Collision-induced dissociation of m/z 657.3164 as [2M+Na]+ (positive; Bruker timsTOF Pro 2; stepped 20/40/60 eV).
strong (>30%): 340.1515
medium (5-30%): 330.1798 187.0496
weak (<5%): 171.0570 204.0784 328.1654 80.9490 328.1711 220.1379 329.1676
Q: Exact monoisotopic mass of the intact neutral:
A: 317.1627
Q: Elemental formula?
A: C18H23NO4
Q: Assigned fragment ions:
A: 340.1515 C18H23NNaO4+
Q: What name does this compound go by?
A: 2-(2,3-dihydro-1,4-benzodioxin-6-yl)-2-methyl-N-[(1S,2R,4R)-7-oxabicyclo[2.2.1]heptan-2-yl]propanamide
Q: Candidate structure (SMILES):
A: CC(C)(C(=O)NC1CC2CCC1O2)c1ccc2c(c1)OCCO2
